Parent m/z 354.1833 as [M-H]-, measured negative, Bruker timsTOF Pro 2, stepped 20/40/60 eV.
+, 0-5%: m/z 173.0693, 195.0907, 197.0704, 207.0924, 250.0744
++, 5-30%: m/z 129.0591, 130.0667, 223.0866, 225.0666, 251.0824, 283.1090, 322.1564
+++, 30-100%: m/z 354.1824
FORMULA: C20H25N3O3
SMILES: COC1CC(C(=O)N2CCCC2)N(C(=O)c2cc3ccc(C)cc3[nH]2)C1
